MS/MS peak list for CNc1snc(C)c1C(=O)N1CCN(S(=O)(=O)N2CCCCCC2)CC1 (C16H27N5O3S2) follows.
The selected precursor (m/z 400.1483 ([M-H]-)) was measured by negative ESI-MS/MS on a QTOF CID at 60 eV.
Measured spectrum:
127.0339	100	C5H7N2S-
177.0712	80
112.0101	61	C4H4N2S-
78.9736	46	HNO2S-
246.1271	23	C10H20N3O2S-
98.0066	13	C4H4NS-
152.0295	13	C6H6N3S-
77.9652	13	NO2S-
91.9809	10	CH2NO2S-
208.0548	10	C9H10N3OS-
64.9710	10	HO2S-
94.9921	9	H3N2O2S-
162.0599	6	C6H12NO2S-
79.9812	6	H2NO2S-
113.0176	5	C4H5N2S-
79.9570	5	O3S-
CCS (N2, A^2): 194.7
